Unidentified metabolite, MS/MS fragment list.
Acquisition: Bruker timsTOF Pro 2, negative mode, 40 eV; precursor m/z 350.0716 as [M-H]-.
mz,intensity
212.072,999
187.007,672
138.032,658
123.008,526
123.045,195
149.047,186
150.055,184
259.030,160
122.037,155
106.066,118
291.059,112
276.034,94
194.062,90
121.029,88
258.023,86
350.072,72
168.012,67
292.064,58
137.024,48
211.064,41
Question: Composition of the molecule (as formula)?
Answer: C16H17NO6S
Question: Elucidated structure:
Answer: COc1ccc(OC)c(S(=O)(=O)Nc2ccc(CC(=O)O)cc2)c1
